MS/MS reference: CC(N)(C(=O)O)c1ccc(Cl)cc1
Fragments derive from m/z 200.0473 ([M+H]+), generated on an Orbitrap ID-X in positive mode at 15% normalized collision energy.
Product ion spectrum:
# TALL
183.021 / 137.015
# MEDIUM
165.010 / 155.026
